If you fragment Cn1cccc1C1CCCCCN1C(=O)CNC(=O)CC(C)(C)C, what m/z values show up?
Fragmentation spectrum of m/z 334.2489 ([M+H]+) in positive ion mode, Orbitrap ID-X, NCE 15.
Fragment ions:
# strong, over 30%
162.128 [C11H16N+]
# medium, 5 to 30%
98.096 [C6H12N+] 179.154 [C11H19N2+] 236.176 [C13H22N3O+] 334.248 [C19H32N3O2+]
# weak, up to 5%
156.102 [C8H14NO2+] 189.066 [C10H9N2O2+]
